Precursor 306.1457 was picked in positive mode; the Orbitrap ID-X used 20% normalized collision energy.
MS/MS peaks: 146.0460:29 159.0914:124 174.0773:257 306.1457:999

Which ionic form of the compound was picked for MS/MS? [M+H]+. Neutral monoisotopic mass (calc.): 305.1389. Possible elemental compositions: C8H16F5N7 (-1.0 ppm), C15H25ClFNS (+1.3 ppm), C16H15N7 (-1.5 ppm); 14 CHNOPSFCl formulas within 5 ppm. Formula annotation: C16H15N7. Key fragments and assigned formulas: 174.0773 C8H8N5+, 159.0914 C10H11N2+. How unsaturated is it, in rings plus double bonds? 13. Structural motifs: benzene ring, imidazole. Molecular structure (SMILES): C1C(n2c(C)nc3ccccc32)CN1c1ccc2nncn2n1.
